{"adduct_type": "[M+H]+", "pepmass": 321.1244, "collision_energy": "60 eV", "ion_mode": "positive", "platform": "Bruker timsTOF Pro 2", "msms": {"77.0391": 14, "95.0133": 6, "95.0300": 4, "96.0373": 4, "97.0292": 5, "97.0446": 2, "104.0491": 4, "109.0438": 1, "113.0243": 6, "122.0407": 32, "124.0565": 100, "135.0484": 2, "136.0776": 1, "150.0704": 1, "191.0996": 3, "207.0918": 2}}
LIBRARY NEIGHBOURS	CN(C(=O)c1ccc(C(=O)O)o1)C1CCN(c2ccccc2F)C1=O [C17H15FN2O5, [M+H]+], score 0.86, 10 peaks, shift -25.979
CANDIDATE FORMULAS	C16H17FN2O4 (-0.3 ppm), C10H18FN6O3P (+2.9 ppm), C9H22FN2O7P (+7.1 ppm); 58 CHNOPSFCl formulas within 10 ppm
FORMULA	C16H17FN2O4
FRAGMENTS	191.0996 C11H12FN2+, 124.0565 C7H7FN+, 122.0407 C7H5FN+, 104.0491 C7H6N+, 96.0373 C6H5F+, 95.0300 C6H4F+, 95.0133 C5H3O2+, 77.0391 C6H5+
GROUPS	carboxylic acid; amide; lactam; benzene ring; aryl fluoride
SMILES	CN(C(=O)C1(C(=O)O)CC1)C1CCN(c2ccccc2F)C1=O
